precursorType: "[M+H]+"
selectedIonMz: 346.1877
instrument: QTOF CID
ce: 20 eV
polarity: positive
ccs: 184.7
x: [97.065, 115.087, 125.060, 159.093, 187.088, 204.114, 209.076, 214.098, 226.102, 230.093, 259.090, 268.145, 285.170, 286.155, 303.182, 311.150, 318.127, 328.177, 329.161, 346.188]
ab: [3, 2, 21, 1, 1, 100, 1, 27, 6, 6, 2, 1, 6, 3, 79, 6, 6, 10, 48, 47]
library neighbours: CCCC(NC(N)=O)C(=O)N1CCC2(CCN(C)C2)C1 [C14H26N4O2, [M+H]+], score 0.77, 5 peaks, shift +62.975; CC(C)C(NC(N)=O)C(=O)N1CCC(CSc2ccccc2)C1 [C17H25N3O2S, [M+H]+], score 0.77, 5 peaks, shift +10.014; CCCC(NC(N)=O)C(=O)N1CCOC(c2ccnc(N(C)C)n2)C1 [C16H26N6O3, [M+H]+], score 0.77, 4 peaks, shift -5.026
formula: C17H23N5O3
smiles: Cc1c(NC(=O)C(NC(N)=O)C(C)C)c(=O)n(-c2ccccc2)n1C
